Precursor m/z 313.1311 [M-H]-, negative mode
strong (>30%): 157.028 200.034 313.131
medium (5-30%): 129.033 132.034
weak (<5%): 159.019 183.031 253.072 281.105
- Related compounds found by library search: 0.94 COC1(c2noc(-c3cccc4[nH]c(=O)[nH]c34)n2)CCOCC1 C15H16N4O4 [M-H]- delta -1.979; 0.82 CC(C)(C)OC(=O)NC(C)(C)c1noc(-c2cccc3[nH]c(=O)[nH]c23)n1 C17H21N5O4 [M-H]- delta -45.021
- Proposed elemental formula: C16H18N4O3
- Can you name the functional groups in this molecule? methoxy, benzene ring, imidazole
- 2D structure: COC1(c2noc(-c3cccc4[nH]c(=O)[nH]c34)n2)CCCCC1
- Instrument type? Bruker timsTOF Pro 2
- Which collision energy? stepped 20/40/60 eV
- Collision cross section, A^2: 181.2
